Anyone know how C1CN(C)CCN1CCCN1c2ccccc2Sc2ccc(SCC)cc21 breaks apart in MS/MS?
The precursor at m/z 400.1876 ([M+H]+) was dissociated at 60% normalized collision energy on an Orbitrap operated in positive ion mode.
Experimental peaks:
w, <5%: 211.0448,239.0759,240.0837. m, 5-30%: 42.0337,98.0835,141.1382. s, >30%: 70.0647,113.1069.
